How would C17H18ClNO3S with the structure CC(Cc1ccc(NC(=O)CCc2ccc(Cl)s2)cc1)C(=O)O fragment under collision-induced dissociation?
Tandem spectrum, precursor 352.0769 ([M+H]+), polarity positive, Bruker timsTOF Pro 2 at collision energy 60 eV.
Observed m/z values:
ABUNDANT [above 30% of base peak] | 106.066 [C7H8N+] / 130.972 [C5H4ClS+]
LESS ABUNDANT [5-30%] | 77.040 [C6H5+] / 119.074 [C8H9N+] / 134.098 [C9H12N+]
LOW ABUNDANCE [below 5%] | 78.941 / 79.055 [C6H7+] / 87.001 / 93.058 [C6H7N+] / 94.065 [C6H8N+] / 94.996 [C5H3S+] / 132.082 [C9H10N+]
